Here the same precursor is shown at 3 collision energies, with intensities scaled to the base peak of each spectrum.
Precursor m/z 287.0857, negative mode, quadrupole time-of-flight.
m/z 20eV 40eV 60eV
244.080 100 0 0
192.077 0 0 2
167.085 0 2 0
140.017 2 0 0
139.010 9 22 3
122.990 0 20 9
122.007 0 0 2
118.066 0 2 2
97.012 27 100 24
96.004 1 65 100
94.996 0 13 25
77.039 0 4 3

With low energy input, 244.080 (C14H14NOS-) is the prominent product ion; with high energy input, 96.004 (C5H4S-) is.
Question: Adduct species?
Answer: [M-H]-
Question: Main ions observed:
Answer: 244.080 C14H14NOS-, 139.010 C6H5NOS-, 122.990 C6H3OS-, 97.012 C5H5S-, 96.004 C5H4S-, 94.996 C5H3S-
Question: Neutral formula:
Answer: C15H16N2O2S
Question: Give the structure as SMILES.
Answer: CC(NC(=O)Cc1cccs1)(C(N)=O)c1ccccc1
